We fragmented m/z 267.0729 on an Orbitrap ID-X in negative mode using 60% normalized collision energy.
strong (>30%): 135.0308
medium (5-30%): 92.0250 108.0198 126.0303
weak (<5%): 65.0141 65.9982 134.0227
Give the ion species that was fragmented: [M-H]-. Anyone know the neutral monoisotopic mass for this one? 268.0808. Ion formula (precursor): C10H11N4O5-. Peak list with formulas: 135.0308 C5H3N4O-. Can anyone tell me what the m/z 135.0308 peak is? C5H3N4O-. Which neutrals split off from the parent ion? C5H8O4 (an anhydropentose) to 135.0308. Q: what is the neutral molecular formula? C10H12N4O5. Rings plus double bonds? 7. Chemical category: Nucleosides, nucleotides, and analogues > Purine nucleosides. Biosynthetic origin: Carbohydrates > Nucleosides > Purine nucleos(t)ides. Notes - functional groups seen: alcohol, imidazole, pyrimidine. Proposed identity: inosine. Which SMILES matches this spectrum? c12ncn(C3OC(CO)C(O)C3O)c1[nH]cnc2=O. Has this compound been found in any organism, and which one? Homo sapiens, Fritillaria thunbergii and 11 more.
